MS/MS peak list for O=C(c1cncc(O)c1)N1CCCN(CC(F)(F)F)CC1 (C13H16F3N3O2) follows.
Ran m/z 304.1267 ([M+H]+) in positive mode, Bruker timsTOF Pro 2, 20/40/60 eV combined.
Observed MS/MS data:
DOMINANT (above 30% of base peak): 304.128 [C13H17F3N3O2+] / 124.040 [C6H6NO2+]
INTERMEDIATE (5-30%): 96.046
MINOR (below 5%): 245.091 / 233.091 / 181.096 [C7H12F3N2+] / 179.081 [C9H11N2O2+] / 126.054 [C4H7F3N+] / 94.030
